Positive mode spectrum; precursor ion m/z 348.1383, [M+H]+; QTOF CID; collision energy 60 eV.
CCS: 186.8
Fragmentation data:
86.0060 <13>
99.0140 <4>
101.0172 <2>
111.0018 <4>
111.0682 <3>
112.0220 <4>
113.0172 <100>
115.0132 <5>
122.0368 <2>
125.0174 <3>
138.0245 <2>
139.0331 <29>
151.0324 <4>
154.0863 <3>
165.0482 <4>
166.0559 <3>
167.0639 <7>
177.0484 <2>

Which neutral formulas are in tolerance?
C17H19ClFN5 (-0.8 ppm), C17H21N3O3S (+1.9 ppm), C18H14FN7 (+4.5 ppm), C22H21NOS (-9.7 ppm); 71 CHNOPSFCl formulas within 10 ppm
Neutral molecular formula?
C17H21N3O3S
Assigned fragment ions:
139.0331 C6H7N2S+; 113.0172 C4H5N2S+; 86.0060 C3H4NS+
What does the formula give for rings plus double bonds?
9
Can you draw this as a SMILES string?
COc1cc(NC(=O)C2CCN(c3nccs3)CC2)cc(OC)c1
